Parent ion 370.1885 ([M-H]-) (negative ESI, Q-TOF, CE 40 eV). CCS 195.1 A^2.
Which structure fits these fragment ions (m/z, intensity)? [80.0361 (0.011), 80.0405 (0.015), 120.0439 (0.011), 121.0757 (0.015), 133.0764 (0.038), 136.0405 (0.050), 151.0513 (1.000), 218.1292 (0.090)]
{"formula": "C19H25N5O3", "smiles": "Cc1cc(NCC2CCn3ncc(C(=O)NC(C)C)c3C2)ccc1[N+](=O)[O-]"}
